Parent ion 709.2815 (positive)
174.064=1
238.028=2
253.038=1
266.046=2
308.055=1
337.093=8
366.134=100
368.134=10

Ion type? [2M+Na]+. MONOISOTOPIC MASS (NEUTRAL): 343.1453. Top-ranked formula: C16H25NO5S. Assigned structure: CCOc1cc(S(=O)(=O)NCC2CCCO2)c(OCC)cc1C. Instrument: Bruker timsTOF Pro 2. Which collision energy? 60 eV. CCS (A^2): 272.4.
